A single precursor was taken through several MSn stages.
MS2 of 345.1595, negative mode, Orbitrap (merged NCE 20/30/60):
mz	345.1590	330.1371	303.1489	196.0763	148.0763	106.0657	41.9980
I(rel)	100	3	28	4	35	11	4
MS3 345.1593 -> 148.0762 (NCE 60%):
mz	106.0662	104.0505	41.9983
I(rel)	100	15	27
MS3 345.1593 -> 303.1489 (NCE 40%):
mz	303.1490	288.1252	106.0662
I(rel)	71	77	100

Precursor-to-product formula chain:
C22H21N2O2- -(C13H11NO)-> C9H10NO-
C22H21N2O2- -(C2H2O)-> C20H19N2O-
Selected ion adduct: [M-H]-. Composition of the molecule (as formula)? C22H22N2O2. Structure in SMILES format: CC(=O)Nc1ccc(C)c(C(=O)NC(C)c2cccc3ccccc23)c1. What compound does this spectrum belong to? PLpro inhibitor.
